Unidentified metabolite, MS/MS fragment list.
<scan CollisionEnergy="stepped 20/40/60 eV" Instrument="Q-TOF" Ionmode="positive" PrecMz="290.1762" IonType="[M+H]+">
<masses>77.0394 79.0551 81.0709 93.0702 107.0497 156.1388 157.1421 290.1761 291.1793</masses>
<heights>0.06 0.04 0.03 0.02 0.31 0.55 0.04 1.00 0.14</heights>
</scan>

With [M+H]+ as the ion type, we get M = 290.1762 - 1.0073 = 289.1689.
Filtering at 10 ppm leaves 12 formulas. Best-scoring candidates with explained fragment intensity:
C10H23N7OS +1.5 ppm, 85%
C17H23NO3 +3.9 ppm, 85%
C15H20FN5 -4.7 ppm, 85%
On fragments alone C17H23NO3 and C15H20FN5 are a draw. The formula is C17H23NO3 (+3.9 ppm, RDBE 7).
Identify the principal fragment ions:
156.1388 C9H18NO+, loss of C8H6O2
107.0497 C7H7O+, loss of C10H17NO2
79.0551 C6H7+, loss of C11H17NO3
77.0394 C6H5+, loss of C11H19NO3; phenyl
Thus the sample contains 2-(3-hydroxyphenyl)-1-{3-oxa-9-azaspiro[5.5]undecan-9-yl}ethan-1-one (C17H23NO3), drawn as O=C(Cc1cccc(O)c1)N1CCC2(CCOCC2)CC1.
